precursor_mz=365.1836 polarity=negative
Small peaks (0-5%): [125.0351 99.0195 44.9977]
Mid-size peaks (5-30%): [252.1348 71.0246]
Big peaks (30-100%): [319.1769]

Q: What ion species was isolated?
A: [M+HCOO]-
Q: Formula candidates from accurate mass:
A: C16H24N4O3 (+1.7 ppm), C14H29N2O4P (-3.4 ppm), C15H29ClN2O3 (-4.0 ppm), C11H25ClN8O (+4.4 ppm), C10H25N8O2P (+5.0 ppm); 9 CHNOPSFCl formulas within 5 ppm
Q: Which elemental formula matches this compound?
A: C16H24N4O3
Q: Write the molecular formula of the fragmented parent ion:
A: C17H25N4O5-
Q: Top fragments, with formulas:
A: 319.1769 C16H23N4O3-, 71.0246 C2H3N2O-
Q: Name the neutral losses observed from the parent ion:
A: CH2O2 (formic acid from the adduct) to 319.1769
Q: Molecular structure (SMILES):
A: CC(NC(=O)C1CCCCC1)C(=O)NCc1nc(C2CC2)no1
Q: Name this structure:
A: 2-(cyclohexylformamido)-N-[(3-cyclopropyl-1,2,4-oxadiazol-5-yl)methyl]propanamide
Q: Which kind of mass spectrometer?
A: Orbitrap ID-X
Q: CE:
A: 20% (normalized)
